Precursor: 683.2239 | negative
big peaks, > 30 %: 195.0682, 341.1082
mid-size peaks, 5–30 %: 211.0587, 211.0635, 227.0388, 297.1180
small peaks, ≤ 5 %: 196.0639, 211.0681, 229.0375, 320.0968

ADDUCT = [2M-H]-
NEUTRAL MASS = 342.1150
FORMULA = C17H18N4O2S
PRECURSOR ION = C34H35N8O4S2-
FRAGMENTS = 297.1180 C16H17N4S-, 195.0682 C11H7N4-
RDBE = 11
SMILES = CCCCC(Sc1ccc2nnc(-c3ccccc3)n2n1)C(=O)O
INSTRUMENT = Bruker timsTOF Pro 2
COLLISION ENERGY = 20/40/60 eV combined
CCS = 244.8
